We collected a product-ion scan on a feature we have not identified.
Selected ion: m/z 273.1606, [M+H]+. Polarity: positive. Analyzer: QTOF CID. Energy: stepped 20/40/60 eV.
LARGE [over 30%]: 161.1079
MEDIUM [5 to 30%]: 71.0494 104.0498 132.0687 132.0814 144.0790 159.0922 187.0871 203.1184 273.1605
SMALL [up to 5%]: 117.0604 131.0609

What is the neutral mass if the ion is [M+H]+? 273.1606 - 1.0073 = 272.1533 Da.
Candidates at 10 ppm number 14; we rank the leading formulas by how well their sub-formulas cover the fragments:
C16H20N2O2 +3.1 ppm, 95%
C9H17FN8O +8.8 ppm, 93%
C7H22FN6O2P +2.7 ppm, 79%
C9H20N8S +0.6 ppm, 20%
C14H25O3P -3.0 ppm, 7%
Best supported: C16H20N2O2, mass error +3.1 ppm, RDBE 8.
Which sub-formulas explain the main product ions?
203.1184 C12H15N2O+, loss of C4H6O
187.0871 C11H11N2O+, loss of C5H10O
161.1079 C10H13N2+, loss of C6H8O2
159.0922 C10H11N2+, loss of C6H10O2
132.0814 C9H10N+, loss of C7H11NO2
132.0687 C8H8N2+, loss of C8H13O2
71.0494 C4H7O+, loss of C12H14N2O
Record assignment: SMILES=CCn1ccc2cc(NC(=O)CC3CCCO3)ccc21; formula=C16H20N2O2
